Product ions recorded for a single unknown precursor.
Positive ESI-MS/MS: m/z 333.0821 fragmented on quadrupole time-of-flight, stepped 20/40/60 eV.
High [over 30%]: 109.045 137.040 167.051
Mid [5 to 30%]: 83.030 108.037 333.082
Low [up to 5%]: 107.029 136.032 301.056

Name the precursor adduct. [M+H]+. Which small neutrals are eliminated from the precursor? CH4O (methanol) to 301.056. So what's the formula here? C15H13FN4O2S. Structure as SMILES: COC(=O)c1ccc(F)c(CSc2ncnc3c2cnn3C)c1. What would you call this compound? methyl 4-fluoro-3-[({1-methyl-1H-pyrazolo[3,4-d]pyrimidin-4-yl}sulfanyl)methyl]benzoate.
